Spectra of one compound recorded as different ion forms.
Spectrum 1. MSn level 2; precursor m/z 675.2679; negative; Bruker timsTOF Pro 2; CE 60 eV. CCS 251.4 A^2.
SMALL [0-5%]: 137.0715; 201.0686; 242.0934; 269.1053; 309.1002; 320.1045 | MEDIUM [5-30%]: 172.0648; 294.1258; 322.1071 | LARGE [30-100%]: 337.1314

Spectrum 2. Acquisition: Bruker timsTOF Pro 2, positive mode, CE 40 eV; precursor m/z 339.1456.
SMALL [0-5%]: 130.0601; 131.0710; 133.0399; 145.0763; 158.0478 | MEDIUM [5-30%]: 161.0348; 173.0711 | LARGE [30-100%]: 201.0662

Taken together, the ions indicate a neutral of 338.1376 from 675.2679 as [2M-H]-; 338.1383 from 339.1456 as [M+H]+.
1. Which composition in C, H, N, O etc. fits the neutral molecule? C18H18N4O3
2. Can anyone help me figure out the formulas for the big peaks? from the [2M-H]- precursor, 337.1314 C18H17N4O3-
3. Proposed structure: CN(Cc1cccc(=O)[nH]1)C(=O)c1ccc2c(c1)[nH]c(=O)n2C1CC1
